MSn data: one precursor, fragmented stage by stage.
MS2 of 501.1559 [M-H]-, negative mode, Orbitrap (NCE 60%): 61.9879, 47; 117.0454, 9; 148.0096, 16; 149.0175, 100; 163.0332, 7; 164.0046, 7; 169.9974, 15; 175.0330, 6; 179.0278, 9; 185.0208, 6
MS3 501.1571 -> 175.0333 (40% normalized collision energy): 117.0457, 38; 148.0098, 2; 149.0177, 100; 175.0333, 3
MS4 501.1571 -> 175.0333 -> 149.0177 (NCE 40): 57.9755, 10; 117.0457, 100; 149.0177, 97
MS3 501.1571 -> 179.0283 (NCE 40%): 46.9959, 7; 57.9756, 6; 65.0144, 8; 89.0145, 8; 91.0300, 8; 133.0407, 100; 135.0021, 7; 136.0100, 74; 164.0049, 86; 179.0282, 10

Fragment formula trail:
C23H29N6OS3- -(C14H22N4OS2)-> C9H7N2S- -(C2H2)-> C7H5N2S-
C23H29N6OS3- -(C15H22N4S2)-> C8H7N2OS-
- Elemental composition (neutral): C23H30N6OS3
- What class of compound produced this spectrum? Carboxylic acids and derivatives / Amino acids, peptides, and analogues
- Enter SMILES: CSc1cc(C)nc(SC)c1NC(=O)CN1CCN(CCSc2nc3ccccc3[nH]2)CC1
